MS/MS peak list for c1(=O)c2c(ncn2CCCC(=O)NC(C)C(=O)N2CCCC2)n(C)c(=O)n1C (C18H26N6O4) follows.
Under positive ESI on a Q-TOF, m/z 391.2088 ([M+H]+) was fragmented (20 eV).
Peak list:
72.0808 | 0.28 C4H10N+
112.0761 | 0.02 C6H10NO+
192.0767 | 0.02 C9H10N3O2+
211.1449 | 0.26 C11H19N2O2+
249.0988 | 0.80 C11H13N4O3+
292.1411 | 0.74 C13H18N5O3+
320.1357 | 1.00 C14H18N5O4+
391.2083 | 0.14 C18H27N6O4+
Ion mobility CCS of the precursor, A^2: 192.1
